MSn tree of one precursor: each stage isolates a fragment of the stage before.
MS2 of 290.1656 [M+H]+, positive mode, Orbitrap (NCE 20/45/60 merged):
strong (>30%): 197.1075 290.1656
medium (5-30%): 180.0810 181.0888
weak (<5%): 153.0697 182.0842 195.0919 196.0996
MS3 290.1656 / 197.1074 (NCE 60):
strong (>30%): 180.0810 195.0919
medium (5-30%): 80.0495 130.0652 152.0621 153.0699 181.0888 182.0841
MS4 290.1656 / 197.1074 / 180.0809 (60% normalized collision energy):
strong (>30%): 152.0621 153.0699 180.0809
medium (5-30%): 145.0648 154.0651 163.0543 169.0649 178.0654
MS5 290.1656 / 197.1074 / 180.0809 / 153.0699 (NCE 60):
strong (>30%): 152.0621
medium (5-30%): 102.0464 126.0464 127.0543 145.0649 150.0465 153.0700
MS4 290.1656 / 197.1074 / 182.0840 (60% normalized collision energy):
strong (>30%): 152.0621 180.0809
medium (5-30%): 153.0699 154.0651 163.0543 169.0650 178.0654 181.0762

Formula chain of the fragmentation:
C19H20N3+, minus C6H7N gives C13H13N2+, minus H3N gives C13H10N+, minus CHN gives C12H9+
C19H20N3+, minus C6H7N gives C13H13N2+, minus CH3 gives C12H10N2+
Q: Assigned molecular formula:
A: C19H19N3
Q: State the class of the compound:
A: Triphenyl compounds
Q: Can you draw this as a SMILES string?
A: Nc1ccc(C(c2ccc(N)cc2)c2ccc(N)cc2)cc1
